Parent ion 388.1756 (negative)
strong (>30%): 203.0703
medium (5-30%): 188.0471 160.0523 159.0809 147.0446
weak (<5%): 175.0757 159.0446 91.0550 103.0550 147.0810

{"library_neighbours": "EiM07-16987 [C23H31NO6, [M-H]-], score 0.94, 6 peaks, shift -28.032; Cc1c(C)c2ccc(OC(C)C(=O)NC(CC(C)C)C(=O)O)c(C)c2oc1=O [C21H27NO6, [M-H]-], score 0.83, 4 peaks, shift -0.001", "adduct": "[M-H]-", "candidate_formulas": "C21H27NO6 (-2.5 ppm), C22H31NOS2 (-4.7 ppm), C13H28FN3O9 (+4.9 ppm); 41 CHNOPSFCl formulas within 5 ppm", "formula": "C21H27NO6", "name": "EiM07-16861", "smiles": "C(C)c1cc(=O)oc2c(C)c(OC(C)C(=O)NC(CC(C)C)C(=O)O)ccc12", "instrument": "Orbitrap ID-X, MSn scans merged into one pseudo-MS2", "collision_energy": "NCE 20/30/40/60 merged"}
